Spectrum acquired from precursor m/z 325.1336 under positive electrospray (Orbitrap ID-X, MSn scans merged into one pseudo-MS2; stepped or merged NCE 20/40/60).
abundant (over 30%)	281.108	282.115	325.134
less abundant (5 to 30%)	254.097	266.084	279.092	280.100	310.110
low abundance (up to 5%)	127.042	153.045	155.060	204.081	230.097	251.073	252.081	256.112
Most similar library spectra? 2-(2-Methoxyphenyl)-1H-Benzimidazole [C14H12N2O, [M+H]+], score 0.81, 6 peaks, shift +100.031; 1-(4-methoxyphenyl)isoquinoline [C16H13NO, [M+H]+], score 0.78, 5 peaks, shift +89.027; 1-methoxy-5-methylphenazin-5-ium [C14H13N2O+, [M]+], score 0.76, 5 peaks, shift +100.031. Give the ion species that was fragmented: [M+H]+. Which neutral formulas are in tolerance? C22H16N2O (+0.2 ppm), C15H26Cl2O3 (+1.3 ppm), C9H15F3N8O2 (-2.1 ppm), C11H18F6N2O2 (-2.8 ppm), C19H17FN2O2 (-3.3 ppm); 26 CHNOPSFCl formulas within 5 ppm. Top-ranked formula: C22H16N2O. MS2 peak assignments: 310.110 C21H14N2O+; 282.115 C20H14N2+; 281.108 C20H13N2+; 280.100 C20H12N2+; 279.092 C20H11N2+. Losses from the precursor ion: CH3 (a methyl radical) to 310.110. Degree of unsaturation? 16. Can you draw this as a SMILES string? O(C)c1ccc2[nH]c3c(-c4cccc5ccccc45)nccc3c2c1.
